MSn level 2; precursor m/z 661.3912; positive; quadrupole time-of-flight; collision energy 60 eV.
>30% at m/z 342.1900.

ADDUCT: [2M+Na]+
FORMULA: C16H25N5O2
